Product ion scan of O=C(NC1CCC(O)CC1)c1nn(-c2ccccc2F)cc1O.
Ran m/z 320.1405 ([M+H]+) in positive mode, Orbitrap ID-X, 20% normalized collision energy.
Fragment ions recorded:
81.070	9
205.041	37
222.067	100
223.051	43
320.141	31
